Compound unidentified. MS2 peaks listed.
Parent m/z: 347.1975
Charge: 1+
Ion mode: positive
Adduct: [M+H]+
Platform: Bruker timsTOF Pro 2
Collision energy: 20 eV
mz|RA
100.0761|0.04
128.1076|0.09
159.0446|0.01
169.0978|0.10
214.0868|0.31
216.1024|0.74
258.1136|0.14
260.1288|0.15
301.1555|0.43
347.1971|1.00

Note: [M+H]+ assumed; M = 347.1975 - 1.0073 = 346.1902 Da.
At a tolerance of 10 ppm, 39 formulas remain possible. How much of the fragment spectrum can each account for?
C12H26N8O2S +0.8 ppm, 99%
C10H28FN6O4P +2.5 ppm, 95%
C19H26N2O4 +2.8 ppm, 100%
C9H24F2N8O4 +3.9 ppm, 95%
C12H23FN8O3 +7.2 ppm, 99%
The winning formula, C19H26N2O4, shows a +2.8 ppm deviation and RDBE 8.
Key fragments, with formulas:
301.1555 C17H21N2O3+, loss of ethanol (C2H6O)
260.1288 C15H18NO3+, loss of morpholine (C4H9NO)
258.1136 C15H16NO3+, loss of C4H11NO
216.1024 C13H14NO2+, loss of C6H13NO2
214.0868 C13H12NO2+, loss of C6H15NO2
169.0978 C8H13N2O2+, loss of C11H14O2
128.1076 C7H14NO+, loss of C12H13NO3
Bond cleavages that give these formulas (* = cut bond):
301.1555 *Cc1c(C(=O)NC(C)CN2CCOCC2)oc2ccccc12
260.1288 *CC(C)NC(=O)c1oc2ccccc2c1COCC
258.1136 *CC(C)NC(=O)c1oc2ccccc2c1COCC
216.1024 *Cc1c(C(=O)NC(C)C*)oc2ccccc12
ID: CCOCc1c(C(=O)NC(C)CN2CCOCC2)oc2ccccc12  FORMULA: C19H26N2O4
